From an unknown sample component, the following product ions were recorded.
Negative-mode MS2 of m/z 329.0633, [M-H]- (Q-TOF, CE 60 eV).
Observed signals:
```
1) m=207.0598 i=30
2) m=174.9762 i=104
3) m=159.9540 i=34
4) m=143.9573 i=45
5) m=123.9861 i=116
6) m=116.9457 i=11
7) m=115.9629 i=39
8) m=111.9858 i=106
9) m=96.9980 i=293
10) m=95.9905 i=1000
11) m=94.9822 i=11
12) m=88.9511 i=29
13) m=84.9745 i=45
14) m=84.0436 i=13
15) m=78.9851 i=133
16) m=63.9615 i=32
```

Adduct [M-H]- -> M = 329.0633 + 1.0073 = 330.0706 Da
There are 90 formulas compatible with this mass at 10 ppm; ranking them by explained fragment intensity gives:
C13H18N2O4S2 -0.7 ppm, 100%
C12H16FN4O2PS -3.0 ppm, 98%
C10H16F2N2O6S +2.6 ppm, 97%
C11H18ClF2N2O3P -1.8 ppm, 95%
C8H19ClN6O2S2 +1.9 ppm, 94%
Tied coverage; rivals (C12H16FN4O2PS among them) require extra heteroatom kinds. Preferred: C13H18N2O4S2, -0.7 ppm, RDBE 6.
Diagnostic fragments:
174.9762 C5H5NO2S2-, loss of C8H12NO2
159.9540 C4H2NO2S2-, loss of C9H15NO2
143.9573 C4H2NOS2-, loss of C9H15NO3
123.9861 C5H2NOS-, loss of C8H15NO3S
115.9629 C3H2NS2-, loss of C10H15NO4
95.9905 C4H2NS-, loss of C9H15NO4S
78.9851 CH3O2S-, loss of C12H14N2O2S
Here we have N-(3-methanesulfonylthiophen-2-yl)-2-(2-oxopyrrolidin-1-yl)butanamide, C13H18N2O4S2, whose SMILES is CCC(C(=O)Nc1sccc1S(C)(=O)=O)N1CCCC1=O.
